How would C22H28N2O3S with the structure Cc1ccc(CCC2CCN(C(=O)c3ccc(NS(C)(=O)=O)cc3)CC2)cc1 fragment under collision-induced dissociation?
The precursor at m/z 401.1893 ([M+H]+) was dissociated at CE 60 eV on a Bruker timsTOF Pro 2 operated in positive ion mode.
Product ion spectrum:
120.045 / 100 "C7H6NO+" | 119.037 / 74 "C7H5NO+" | 198.022 / 29 "C8H8NO3S+" | 91.043 / 25 "C6H5N+" | 105.070 / 22 "C8H9+" | 92.050 / 15 "C6H6N+" | 217.134 / 8 "C13H17N2O+" | 84.082 / 6 "C5H10N+" | 92.026 / 5 "C6H4O+" | 202.160 / 4 "C14H20N+" | 175.087 / 3 "C10H11N2O+" | 106.069 / 3 | 131.086 / 3 "C10H11+" | 121.029 / 3 | 94.042 / 3 "C6H6O+" | 79.055 / 3 "C6H7+"
